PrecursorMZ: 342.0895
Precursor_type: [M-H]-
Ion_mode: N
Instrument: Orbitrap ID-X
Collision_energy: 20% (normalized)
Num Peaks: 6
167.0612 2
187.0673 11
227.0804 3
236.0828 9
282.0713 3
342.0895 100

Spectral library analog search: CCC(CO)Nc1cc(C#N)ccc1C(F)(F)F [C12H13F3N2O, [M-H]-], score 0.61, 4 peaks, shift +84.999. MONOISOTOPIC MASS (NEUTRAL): 343.0966. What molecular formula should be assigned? C15H16F3N3OS. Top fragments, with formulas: 187.0673 C11H8FN2-. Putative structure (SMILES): O=C(NCCc1c(C(F)(F)F)[nH]c2ccccc12)C1CSCN1.
